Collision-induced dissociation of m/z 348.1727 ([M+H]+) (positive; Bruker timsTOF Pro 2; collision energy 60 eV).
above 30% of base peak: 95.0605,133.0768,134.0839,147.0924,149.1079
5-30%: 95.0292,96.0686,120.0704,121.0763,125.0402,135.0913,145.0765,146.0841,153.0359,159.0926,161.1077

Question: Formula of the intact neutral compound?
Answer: C18H22FN3O3
Question: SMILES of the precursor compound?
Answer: COc1cc(C(=O)NC(c2nccn2C)C2CCOCC2)ccc1F
